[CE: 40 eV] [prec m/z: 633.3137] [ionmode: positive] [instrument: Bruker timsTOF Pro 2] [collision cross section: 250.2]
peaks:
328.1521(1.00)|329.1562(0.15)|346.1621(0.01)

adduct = [2M+Na]+
formula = C17H23NO4
precursor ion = C34H46N2NaO8+
fragments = 328.1521 C17H23NNaO4+
